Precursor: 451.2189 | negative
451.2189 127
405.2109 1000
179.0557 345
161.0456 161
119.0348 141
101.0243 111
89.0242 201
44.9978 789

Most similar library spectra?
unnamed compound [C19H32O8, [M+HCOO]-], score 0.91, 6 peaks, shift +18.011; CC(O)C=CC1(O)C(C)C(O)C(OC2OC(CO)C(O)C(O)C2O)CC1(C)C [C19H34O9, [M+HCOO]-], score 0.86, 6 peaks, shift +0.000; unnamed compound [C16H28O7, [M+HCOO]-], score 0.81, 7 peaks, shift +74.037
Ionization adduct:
[M+HCOO]-
Candidate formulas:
C19H34O9 (+1.0 ppm), C13H27FN10O4 (+1.5 ppm), C20H30N4O5 (-2.3 ppm); 38 CHNOPSFCl formulas within 5 ppm
Which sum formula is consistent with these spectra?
C19H34O9
Key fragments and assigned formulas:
405.2109 C19H33O9-, 179.0557 C6H11O6-, 44.9978 CHO2-
Which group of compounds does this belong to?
Terpene glycosides
Anyone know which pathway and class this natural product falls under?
Terpenoids / Apocarotenoids
Give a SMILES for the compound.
OC1(C=CC(C)O)C(C)C(OC2OC(CO)C(O)C(O)C2O)C(O)CC1(C)C
Which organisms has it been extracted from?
Annona muricata
MS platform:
Orbitrap ID-X
Collision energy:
NCE 20%
